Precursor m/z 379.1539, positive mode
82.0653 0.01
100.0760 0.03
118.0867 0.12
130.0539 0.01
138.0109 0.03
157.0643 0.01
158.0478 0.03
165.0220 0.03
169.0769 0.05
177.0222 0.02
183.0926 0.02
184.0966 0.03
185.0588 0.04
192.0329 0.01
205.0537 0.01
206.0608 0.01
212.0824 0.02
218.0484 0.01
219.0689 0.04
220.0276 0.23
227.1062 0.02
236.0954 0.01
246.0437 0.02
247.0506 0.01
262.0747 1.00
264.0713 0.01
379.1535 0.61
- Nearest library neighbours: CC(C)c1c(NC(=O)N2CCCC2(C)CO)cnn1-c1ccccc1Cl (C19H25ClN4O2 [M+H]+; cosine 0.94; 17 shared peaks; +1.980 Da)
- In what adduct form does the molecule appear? [M+H]+
- If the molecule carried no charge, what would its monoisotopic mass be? 378.1459
- Candidate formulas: C18H23ClN4O3 (+2.0 ppm), C16H22ClF3N4O (+8.5 ppm), C11H28FN4O5PS (-9.5 ppm); 122 CHNOPSFCl formulas within 10 ppm
- Which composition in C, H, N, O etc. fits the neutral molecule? C18H23ClN4O3
- Can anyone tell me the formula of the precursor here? C18H24ClN4O3+
- Fragment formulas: 262.0747 C13H13ClN3O+; 220.0276 C10H7ClN3O+; 219.0689 C12H12ClN2+; 169.0769 C11H9N2+; 118.0867 C5H12NO2+
- Functional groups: alcohol; urea; benzene ring; pyrrolidine; pyrazole; aryl chloride
- Annotated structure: CC(C)c1c(NC(=O)N2CC(O)CC2CO)cnn1-c1ccccc1Cl
- Instrument: Bruker timsTOF Pro 2
- Collision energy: 20/40/60 eV combined
- Collision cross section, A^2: 190.7
